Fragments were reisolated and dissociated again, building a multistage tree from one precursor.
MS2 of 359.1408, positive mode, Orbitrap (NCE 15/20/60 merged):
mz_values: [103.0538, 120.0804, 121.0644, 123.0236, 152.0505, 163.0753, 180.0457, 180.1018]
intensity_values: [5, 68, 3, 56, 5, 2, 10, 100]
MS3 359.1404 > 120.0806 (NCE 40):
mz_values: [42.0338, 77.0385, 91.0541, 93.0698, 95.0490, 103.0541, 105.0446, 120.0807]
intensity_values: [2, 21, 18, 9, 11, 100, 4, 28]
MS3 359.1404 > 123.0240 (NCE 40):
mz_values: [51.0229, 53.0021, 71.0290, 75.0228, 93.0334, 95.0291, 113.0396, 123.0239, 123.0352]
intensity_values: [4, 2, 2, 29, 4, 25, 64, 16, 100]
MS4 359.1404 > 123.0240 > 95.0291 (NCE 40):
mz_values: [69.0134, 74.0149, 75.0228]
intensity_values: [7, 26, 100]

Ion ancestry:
C19H20FN2O4+ -(C11H10FNO4)-> C8H10N+
C19H20FN2O4+ -(C12H16N2O3)-> C7H4FO+ -(CO)-> C6H4F+
Precursor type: [M+H]+
Suggest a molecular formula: C19H19FN2O4
Compound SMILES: COC(=O)C(Cc1ccccc1)NC(=O)CNC(=O)c1ccc(F)cc1
